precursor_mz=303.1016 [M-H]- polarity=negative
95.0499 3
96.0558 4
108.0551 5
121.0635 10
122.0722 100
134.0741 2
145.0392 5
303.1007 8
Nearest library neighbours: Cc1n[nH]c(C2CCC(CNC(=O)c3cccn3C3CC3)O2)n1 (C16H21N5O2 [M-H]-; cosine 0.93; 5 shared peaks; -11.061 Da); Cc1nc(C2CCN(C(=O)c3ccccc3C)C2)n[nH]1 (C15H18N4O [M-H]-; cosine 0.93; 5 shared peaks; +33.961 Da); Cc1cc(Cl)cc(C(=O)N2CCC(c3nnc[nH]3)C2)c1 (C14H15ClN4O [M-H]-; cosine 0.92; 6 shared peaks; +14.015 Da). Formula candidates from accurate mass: C15H17ClN4O (-0.7 ppm), C18H18F2S (-2.8 ppm), C8H13F5N6O (+5.8 ppm), C9H19ClF2N4O3 (-8.2 ppm), C14H22FO2PS (+8.7 ppm); 51 CHNOPSFCl formulas within 10 ppm. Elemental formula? C15H17ClN4O. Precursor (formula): C15H16ClN4O-. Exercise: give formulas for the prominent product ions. 122.0722 C6H8N3-; 108.0551 C5H6N3-; 96.0558 C4H6N3-. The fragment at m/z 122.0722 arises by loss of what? C9H8ClNO. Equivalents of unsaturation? 9. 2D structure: Cc1nc(C2CCN(C(=O)c3ccc(Cl)c(C)c3)C2)n[nH]1. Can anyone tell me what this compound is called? 3-[1-(4-chloro-3-methylbenzoyl)pyrrolidin-3-yl]-5-methyl-1H-1,2,4-triazole. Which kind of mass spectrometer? Bruker timsTOF Pro 2. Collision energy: 40 eV. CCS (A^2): 184.7.
